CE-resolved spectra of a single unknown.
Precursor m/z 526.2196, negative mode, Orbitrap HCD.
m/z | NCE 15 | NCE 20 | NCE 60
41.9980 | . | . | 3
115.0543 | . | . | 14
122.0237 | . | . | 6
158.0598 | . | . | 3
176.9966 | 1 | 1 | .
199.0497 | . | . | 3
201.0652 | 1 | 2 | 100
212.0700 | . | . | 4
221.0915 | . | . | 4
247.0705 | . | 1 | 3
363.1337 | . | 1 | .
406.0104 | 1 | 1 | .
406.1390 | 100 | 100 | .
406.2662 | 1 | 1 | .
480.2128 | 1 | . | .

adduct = [M+HCOO]-
fragments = 406.1390 C22H20N3O5-
formula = C26H31N3O6
class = Carboxylic acids and derivatives / Amino acids, peptides, and analogues
smiles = CC(NC(=O)C1Cc2ccccc2CN1C(=O)OC(C)(C)C)C(=O)Nc1ccc2c(c1)OCCO2
